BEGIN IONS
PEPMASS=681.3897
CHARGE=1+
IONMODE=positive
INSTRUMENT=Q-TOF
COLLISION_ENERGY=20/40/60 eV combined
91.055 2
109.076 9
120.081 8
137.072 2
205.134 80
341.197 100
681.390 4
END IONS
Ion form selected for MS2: [2M+H]+
Neutral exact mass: 340.1899
Formula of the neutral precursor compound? C19H24N4O2
Which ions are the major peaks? 341.197 C19H25N4O2+; 205.134 C12H17N2O+; 109.076 C6H9N2+
SMILES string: Cc1n[nH]c(C)c1CC(=O)N(C)C1CCN(Cc2ccccc2)C1=O
Which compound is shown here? N-(1-benzyl-2-oxopyrrolidin-3-yl)-2-(3,5-dimethyl-1H-pyrazol-4-yl)-N-methylacetamide
